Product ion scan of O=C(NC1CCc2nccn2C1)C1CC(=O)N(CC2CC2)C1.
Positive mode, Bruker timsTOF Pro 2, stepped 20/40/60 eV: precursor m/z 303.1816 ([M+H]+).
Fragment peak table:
m/z;INTENSITY [%];label
81.045;4;C4H5N2+
82.053;3;C4H6N2+
95.061;5;C5H7N2+
106.053;4;C6H6N2+
119.061;6;C7H7N2+
121.076;28;C7H9N2+
138.104;3;C7H12N3+
139.087;5;C7H11N2O+
192.114;3;C10H14N3O+
220.110;19;C11H14N3O2+
232.108;8;C12H14N3O2+
303.182;100;C16H23N4O2+
CCS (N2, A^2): 166.8
